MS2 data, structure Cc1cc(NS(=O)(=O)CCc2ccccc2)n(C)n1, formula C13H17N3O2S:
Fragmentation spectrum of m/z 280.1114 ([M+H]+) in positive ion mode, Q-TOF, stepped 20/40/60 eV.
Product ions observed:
strong (>30%): 105.0702 [C8H9+] 110.0716 [C5H8N3+] 216.1501 280.1125 [C13H18N3O2S+]
medium (5-30%): 77.0388 [C6H5+] 79.0544 [C6H7+] 83.0604 [C4H7N2+] 103.0545 [C8H7+] 112.0871 [C5H10N3+] 124.0873
weak (<5%): 97.0638 158.0389 [C5H8N3OS+]
